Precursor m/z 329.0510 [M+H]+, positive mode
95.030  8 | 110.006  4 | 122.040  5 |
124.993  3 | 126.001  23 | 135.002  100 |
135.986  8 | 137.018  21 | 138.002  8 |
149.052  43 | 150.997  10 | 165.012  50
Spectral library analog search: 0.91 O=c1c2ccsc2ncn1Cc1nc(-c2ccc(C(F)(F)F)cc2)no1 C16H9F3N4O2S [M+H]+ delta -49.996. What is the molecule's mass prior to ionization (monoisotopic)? 328.0430. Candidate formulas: C17H13ClN2OS (0.0 ppm), C9H14ClF5N2OS (+0.5 ppm), C12H16ClF2O4P (-1.7 ppm), C15H9FN4O2S (+2.1 ppm), C12H13FN4O2S2 (-8.1 ppm); 105 CHNOPSFCl formulas within 10 ppm. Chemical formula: C15H9FN4O2S. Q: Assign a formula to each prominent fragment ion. 165.012 C7H5N2OS+, 149.052 C8H6FN2+, 135.986 C6H2NOS+, 135.002 C6H3N2S+, 95.030 C6H4F+. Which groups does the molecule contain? benzene ring, thiophene, pyrimidine, aryl fluoride. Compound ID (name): 3-{[3-(4-fluorophenyl)-1,2,4-oxadiazol-5-yl]methyl}-3H,4H-thieno[2,3-d]pyrimidin-4-one. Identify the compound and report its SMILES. O=c1c2ccsc2ncn1Cc1nc(-c2ccc(F)cc2)no1. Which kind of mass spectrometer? Bruker timsTOF Pro 2. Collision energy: 40 eV. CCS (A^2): 178.4.
